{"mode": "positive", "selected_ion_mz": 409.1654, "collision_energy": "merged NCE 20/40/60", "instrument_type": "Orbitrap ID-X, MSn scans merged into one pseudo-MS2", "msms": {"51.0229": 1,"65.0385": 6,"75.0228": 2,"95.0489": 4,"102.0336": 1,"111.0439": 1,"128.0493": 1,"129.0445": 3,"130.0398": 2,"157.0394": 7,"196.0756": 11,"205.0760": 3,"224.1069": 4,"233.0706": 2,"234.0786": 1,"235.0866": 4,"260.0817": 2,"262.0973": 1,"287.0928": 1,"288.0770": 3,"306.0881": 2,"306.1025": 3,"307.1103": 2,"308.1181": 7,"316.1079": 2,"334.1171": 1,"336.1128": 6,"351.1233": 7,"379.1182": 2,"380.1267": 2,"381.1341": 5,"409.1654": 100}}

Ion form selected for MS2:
[M+H]+
Suggest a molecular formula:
C25H20N4O2
Give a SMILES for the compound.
CCOc1ccc(-n2nc3c(=O)[nH]nc(-c4ccccc4)c3c2-c2ccccc2)cc1
Q: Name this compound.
2-(4-ethoxyphenyl)-3,4-diphenyl-2,6-dihydro-7H-pyrazolo[3,4-d]pyridazin-7-one
